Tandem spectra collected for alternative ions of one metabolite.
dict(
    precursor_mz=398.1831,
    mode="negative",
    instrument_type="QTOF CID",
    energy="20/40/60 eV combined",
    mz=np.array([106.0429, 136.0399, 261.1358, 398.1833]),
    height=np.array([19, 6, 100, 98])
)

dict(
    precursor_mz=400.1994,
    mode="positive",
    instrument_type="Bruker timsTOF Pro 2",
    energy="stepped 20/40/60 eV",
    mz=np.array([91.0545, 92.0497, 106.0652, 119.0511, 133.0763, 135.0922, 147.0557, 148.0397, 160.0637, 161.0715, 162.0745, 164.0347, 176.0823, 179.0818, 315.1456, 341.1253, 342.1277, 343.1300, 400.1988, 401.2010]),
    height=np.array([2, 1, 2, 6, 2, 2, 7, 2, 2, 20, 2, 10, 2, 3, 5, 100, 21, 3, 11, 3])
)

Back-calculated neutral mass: 399.1904 from 398.1831 as [M-H]-, 399.1921 from 400.1994 as [M+H]+.
formula	C20H25N5O4
fragments	from the [M+H]+ precursor, 341.1253 C17H17N4O4+, 164.0347 C8H6NO3+, 161.0715 C9H9N2O+, 147.0557 C8H7N2O+, 119.0511 C8H7O+
smiles	C1CC(CNC(=O)c2cccc(C)c2[N+](=O)[O-])Cc2c(C(=O)NC(C)C)cnn21
